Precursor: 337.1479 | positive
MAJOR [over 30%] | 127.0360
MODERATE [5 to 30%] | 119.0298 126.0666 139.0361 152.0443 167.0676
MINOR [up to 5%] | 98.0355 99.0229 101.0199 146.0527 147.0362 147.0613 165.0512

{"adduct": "[M+H]+", "candidate_formulas": "C16H18F2N4O2 (+2.5 ppm), C13H24F4O3S (+7.1 ppm), C9H23F2N4O5P (+9.6 ppm); 55 CHNOPSFCl formulas within 10 ppm", "formula": "C16H18F2N4O2", "smiles": "O=C(NCCCc1nc(=O)[nH][nH]1)C1(c2ccc(F)cc2F)CCC1", "instrument": "Bruker timsTOF Pro 2", "collision_energy": "60 eV", "ccs": "179.6"}
